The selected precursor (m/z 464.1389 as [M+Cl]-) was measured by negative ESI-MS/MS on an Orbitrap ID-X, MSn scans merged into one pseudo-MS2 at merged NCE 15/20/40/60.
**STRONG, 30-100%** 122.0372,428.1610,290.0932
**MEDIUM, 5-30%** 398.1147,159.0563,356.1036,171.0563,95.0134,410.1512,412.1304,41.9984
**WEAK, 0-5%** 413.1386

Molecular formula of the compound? C25H23N3O4
Which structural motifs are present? amide; methoxy; benzene ring; pyrimidine
2D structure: COc1cc(OC)cc(C(=O)Nc2ccc(-n3c(C)nc4ccccc4c3=O)cc2C)c1
